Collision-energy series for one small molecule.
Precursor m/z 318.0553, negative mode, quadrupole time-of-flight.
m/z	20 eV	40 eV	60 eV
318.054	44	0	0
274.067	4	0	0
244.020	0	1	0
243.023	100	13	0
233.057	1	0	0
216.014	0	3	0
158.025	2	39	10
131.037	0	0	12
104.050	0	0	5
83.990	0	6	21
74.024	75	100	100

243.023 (C12H7N2O2S-) rules the low-energy spectrum, and 74.024 (C2H4NO2-) rules the high-energy one.
Question: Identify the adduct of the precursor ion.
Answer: [M-H]-
Question: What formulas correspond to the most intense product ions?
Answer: 243.023 C12H7N2O2S-, 158.025 C9H4NO2-, 83.990 C3H2NS-, 74.024 C2H4NO2-
Question: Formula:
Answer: C14H13N3O4S
Question: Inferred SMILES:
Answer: O=C(O)CNC(=O)Cc1ccc(NC(=O)c2cscn2)cc1
